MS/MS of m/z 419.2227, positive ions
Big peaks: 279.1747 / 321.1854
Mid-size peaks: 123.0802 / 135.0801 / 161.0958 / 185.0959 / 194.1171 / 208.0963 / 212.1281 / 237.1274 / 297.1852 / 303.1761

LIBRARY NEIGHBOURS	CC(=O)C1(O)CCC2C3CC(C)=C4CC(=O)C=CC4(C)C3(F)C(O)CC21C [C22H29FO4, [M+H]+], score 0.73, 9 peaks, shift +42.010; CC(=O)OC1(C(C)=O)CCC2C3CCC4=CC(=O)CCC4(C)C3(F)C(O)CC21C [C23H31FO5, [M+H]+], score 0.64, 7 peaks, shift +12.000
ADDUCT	[M+H]+
FORMULA	C24H31FO5
PRECURSOR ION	C24H32FO5+
FRAGMENTS	321.1854 C22H25O2+; 237.1274 C17H17O+; 185.0959 C13H13O+
CLASS	Lipids and lipid-like molecules > Steroids and steroid derivatives > Pregnane steroids
SMILES	CC(=O)OC1(C(C)=O)CCC2C3CC(C)C4=CC(=O)C=CC4(C)C3(F)C(O)CC21C
NAME	Fluorometholone acetate
INSTRUMENT	Orbitrap ID-X
COLLISION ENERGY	NCE 20
